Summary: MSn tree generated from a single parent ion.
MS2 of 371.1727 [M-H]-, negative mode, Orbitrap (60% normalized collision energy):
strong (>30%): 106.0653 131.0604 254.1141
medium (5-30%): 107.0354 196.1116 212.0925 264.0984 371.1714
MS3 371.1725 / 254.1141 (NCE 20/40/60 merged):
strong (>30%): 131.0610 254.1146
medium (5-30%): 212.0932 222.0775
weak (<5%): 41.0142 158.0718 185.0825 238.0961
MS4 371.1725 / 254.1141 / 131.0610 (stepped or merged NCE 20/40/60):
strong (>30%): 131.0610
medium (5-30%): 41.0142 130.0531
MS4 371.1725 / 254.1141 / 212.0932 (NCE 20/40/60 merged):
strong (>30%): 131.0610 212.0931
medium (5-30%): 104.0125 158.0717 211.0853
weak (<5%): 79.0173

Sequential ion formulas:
C20H19N8-, minus C8H7N gives C12H12N7-, minus CH2N2 gives C11H10N5-
FORMULA: C20H20N8
NAME: GNF-Pf-285
SMILES: Cc1ccc(Nc2nc3c(N)nnc(N)c3nc2Nc2ccc(C)cc2)cc1
